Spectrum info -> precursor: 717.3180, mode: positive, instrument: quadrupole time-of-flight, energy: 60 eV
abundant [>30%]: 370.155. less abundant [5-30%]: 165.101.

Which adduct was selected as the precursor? [2M+Na]+
Elemental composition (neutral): C18H22FN3O3
In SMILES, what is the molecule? CCN1CCCN(C(=O)NC(C)c2cc3cccc(F)c3o2)CC1=O
Exam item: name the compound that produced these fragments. 4-ethyl-N-[1-(7-fluoro-1-benzofuran-2-yl)ethyl]-3-oxo-1,4-diazepane-1-carboxamide
